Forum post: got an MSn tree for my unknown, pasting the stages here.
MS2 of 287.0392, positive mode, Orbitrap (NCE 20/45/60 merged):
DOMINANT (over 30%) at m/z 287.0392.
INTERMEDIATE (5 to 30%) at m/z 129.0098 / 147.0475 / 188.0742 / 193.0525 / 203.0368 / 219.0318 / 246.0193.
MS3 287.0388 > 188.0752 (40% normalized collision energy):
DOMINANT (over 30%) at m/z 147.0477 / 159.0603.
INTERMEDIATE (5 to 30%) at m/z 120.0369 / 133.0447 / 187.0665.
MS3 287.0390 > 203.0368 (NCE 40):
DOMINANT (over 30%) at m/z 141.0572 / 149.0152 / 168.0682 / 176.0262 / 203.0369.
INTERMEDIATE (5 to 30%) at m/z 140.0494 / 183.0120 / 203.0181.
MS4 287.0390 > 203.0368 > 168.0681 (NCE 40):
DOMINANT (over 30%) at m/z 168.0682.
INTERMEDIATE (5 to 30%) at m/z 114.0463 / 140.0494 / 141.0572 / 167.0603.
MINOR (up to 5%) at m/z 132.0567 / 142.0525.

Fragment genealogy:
C12H10ClF2N2O2+ -(CH2F2O2)-> C11H8ClN2+ -(Cl)-> C11H8N2+
1. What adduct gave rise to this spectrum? [M+H]+
2. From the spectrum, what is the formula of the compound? C12H9ClF2N2O2
3. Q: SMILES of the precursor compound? Cc1nn(-c2cccc(Cl)c2)c(C(F)F)c1C(=O)O
